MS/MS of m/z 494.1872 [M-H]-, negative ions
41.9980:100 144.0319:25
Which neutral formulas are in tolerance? C25H26F5N3O2 (-0.1 ppm), C25H29N5O4S (+0.9 ppm), C22H28ClF2N7O2 (-3.3 ppm); 139 CHNOPSFCl formulas within 5 ppm. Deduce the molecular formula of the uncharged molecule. C25H29N5O4S. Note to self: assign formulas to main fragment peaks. 41.9980 CNO-. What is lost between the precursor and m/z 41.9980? C24H28N4O3S. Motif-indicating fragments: 41.9980 = cyanate. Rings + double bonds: 14. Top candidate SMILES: O=C(NCCCN1CCCc2ccccc21)c1nnc(-c2ccc(S(=O)(=O)N3CCCC3)cc2)o1. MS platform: Orbitrap ID-X. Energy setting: 60% (normalized).
